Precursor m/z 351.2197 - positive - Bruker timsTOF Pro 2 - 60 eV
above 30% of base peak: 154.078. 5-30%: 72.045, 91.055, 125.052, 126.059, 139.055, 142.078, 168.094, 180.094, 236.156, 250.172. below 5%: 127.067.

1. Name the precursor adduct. [M+H]+
2. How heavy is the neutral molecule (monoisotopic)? 350.2118
3. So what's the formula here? C18H27FN4O2
4. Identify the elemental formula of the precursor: C18H28FN4O2+
5. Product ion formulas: 236.156 C13H19FN3+; 168.094 C8H11FN3+; 154.078 C7H9FN3+; 142.078 C6H9FN3+; 125.052 C6H6FN2+
6. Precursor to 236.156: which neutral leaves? C5H9NO2
7. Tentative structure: CCc1ncnc(N2CCC(C3CCC(C(=O)N(C)C)O3)CC2)c1F
